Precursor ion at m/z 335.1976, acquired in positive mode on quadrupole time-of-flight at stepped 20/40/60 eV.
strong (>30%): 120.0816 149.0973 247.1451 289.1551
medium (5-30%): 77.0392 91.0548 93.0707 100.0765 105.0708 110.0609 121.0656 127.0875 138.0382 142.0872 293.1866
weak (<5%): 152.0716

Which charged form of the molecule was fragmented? [M+H]+
MONOISOTOPIC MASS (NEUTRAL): 334.1893
Formula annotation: C18H26N2O4
Q: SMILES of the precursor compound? N1(C(C)=O)CCCC(O)(C(=O)NCc2ccc(COCC)cc2)C1
